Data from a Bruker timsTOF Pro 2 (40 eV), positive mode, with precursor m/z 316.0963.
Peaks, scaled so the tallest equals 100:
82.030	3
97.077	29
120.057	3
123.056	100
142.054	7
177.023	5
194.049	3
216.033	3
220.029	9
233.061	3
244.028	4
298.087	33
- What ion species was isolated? [M+H]+
- Which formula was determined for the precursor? C15H15ClN5O+
- Formula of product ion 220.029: C10H7ClN3O+
- MolecularFormula: C15H14ClN5O
- Canonical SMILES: Cc1c(C(=O)Nc2ccn(-c3ccccc3Cl)n2)cnn1C
